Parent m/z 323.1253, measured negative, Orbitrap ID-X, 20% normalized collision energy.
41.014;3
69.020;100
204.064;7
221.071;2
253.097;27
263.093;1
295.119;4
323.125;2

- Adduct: [M-H]-
- What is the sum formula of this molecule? C16H16N6O2
- SMILES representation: C(c1ccccc1)C(C(=O)Nc1cccnc1OC)n1cnnn1
